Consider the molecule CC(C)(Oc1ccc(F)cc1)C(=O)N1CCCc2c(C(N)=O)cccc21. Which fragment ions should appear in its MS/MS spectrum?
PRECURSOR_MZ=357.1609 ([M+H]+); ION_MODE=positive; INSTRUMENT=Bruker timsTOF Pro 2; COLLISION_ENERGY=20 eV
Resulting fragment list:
Dominant [> 30 %] | 202.123
Intermediate [5–30 %] | 174.092	175.087	217.134	245.129
Minor [≤ 5 %] | 174.128	228.102
CCS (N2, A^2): 184.8
